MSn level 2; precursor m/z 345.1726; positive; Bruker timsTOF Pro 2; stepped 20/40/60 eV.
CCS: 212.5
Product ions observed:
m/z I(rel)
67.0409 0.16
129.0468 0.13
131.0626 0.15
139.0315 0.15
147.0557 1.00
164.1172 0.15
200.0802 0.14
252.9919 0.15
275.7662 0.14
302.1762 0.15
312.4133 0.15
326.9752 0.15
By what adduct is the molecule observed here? [M+H]+. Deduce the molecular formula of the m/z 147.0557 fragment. C8H7N2O+. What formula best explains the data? C18H21FN4O2. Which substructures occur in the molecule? amide, lactam, benzene ring, pyrazole, aryl fluoride. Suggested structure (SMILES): Cc1cc(F)cc(NC(=O)C2CCC(=O)N(C)C2c2cnn(C)c2)c1. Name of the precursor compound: N-(3-fluoro-5-methylphenyl)-1-methyl-2-(1-methyl-1H-pyrazol-4-yl)-6-oxopiperidine-3-carboxamide.
